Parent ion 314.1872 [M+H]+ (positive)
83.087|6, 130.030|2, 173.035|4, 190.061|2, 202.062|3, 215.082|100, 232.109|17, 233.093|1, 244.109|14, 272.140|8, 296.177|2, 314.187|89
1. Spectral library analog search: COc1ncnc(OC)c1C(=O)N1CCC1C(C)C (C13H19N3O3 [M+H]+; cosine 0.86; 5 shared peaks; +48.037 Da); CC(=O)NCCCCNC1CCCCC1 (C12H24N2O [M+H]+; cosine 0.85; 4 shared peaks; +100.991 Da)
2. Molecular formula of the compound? C18H23N3O2
3. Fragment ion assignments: 272.140 C15H18N3O2+, 244.109 C13H14N3O2+, 232.109 C12H14N3O2+, 215.082 C12H11N2O2+, 83.087 C6H11+
4. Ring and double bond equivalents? 9
5. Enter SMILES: CC(C)n1nc(C(=O)N2CCCC2(C)C)c2ccccc2c1=O
6. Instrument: Bruker timsTOF Pro 2
7. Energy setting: 20 eV
8. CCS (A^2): 176.1
